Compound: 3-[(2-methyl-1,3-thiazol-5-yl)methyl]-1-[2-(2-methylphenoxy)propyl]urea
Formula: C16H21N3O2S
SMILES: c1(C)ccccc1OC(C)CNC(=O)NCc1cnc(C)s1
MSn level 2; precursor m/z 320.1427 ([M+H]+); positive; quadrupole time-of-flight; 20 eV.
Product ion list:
100.0220, int 0.25 = C4H6NS+
101.0712, int 0.33 = C4H9N2O+
112.0220, int 0.23 = C5H6NS+
155.0279, int 0.42 = C6H7N2OS+
166.1234, int 0.50 = C10H16NO+
212.0859, int 0.76 = C9H14N3OS+
214.0828, int 0.07
320.1430, int 1.00 = C16H22N3O2S+
CCS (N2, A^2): 167.5
